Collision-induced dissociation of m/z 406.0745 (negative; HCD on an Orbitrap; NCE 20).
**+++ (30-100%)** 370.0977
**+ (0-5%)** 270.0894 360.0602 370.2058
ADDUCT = [M+Cl]-
NEUTRAL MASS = 371.1052
CANDIDATE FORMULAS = C15H19F2N5S2 (+0.3 ppm), C17H17N5O3S (-0.3 ppm), C15H19FN3O5P (+1.2 ppm); 56 CHNOPSFCl formulas within 5 ppm
FORMULA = C17H17N5O3S
PRECURSOR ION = C17H17ClN5O3S-
FRAGMENTS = 370.0977 C17H16N5O3S-
SMILES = Cc1cc(S(N)(=O)=O)cc(NC(=O)c2cccc(-n3ccnn3)c2)c1C
